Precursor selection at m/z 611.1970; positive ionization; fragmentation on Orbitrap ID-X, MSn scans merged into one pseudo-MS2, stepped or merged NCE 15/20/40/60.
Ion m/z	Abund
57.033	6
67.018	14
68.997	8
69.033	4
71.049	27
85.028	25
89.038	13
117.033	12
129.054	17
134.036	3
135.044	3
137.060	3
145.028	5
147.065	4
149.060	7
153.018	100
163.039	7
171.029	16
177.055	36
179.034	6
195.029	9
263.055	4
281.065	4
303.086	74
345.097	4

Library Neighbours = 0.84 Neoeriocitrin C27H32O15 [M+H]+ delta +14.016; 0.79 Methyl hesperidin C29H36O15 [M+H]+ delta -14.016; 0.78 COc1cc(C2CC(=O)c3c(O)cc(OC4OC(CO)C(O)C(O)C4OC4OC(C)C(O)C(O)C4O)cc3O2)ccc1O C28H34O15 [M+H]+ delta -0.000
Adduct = [M+H]+
Formula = C28H34O15
Fragments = 303.086 C16H15O6+, 177.055 C10H9O3+, 171.029 C7H7O5+, 153.018 C7H5O4+, 129.054 C6H9O3+, 85.028 C4H5O2+, 71.049 C4H7O+, 67.018 C4H3O+
Np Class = Shikimates and Phenylpropanoids / Flavonoids / Flavanones
Groups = ketone; phenol; alcohol; methoxy; glycoside; benzene ring
Smiles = COc1ccc(C2CC(=O)c3c(O)cc(OC4OC(COC5OC(C)C(O)C(O)C5O)C(O)C(O)C4O)cc3O2)cc1O
Name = hesperidin
Main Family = Rutaceae
